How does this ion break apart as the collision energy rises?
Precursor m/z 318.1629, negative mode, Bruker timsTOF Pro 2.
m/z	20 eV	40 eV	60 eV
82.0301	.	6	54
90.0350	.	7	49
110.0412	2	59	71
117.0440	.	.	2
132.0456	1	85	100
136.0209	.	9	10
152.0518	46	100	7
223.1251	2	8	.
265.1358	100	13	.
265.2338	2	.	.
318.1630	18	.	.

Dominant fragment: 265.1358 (C14H18FN2O2-) at low energy, 132.0456 (C8H6NO-) at high energy.
adduct: [M-H]-
fragments: 265.1358 C14H18FN2O2-; 152.0518 C8H7FNO-; 132.0456 C8H6NO-; 110.0412 C6H5FN-; 90.0350 C6H4N-; 82.0301 C4H4NO-
formula: C17H22FN3O2
smiles: CC(=O)Nc1ccc(F)c(C(=O)N(CCC#N)CC(C)(C)C)c1
